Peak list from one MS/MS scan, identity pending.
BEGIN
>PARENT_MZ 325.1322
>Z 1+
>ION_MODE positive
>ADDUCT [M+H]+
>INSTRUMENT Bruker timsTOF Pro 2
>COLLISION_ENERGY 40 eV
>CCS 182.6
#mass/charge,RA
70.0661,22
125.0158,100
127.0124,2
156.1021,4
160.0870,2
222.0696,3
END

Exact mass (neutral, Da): 324.1241
Annotated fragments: 156.1021 C8H14NO2+; 125.0158 C7H6Cl+; 70.0661 C4H8N+
Formula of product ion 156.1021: C8H14NO2+
Neutral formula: C16H21ClN2O3
Connectivity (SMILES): C1C(NC(=O)Cc2ccccc2Cl)CC1N(CC)CC(=O)O
